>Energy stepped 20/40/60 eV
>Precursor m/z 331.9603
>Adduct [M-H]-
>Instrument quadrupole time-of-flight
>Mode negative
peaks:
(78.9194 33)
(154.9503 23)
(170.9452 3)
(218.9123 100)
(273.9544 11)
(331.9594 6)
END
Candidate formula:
C11H12BrNO4S
Resolved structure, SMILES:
C(=C)CN(CC(=O)O)S(=O)(=O)c1ccc(Br)cc1
